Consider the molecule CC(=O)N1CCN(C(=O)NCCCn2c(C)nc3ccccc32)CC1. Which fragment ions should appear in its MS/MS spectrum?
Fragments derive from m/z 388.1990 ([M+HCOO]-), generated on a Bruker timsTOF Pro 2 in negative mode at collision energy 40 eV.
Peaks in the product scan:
342.197 <5>, 214.098 <2>, 214.096 <6>, 131.061 <44>, 127.087 <100>
CCS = 198.5
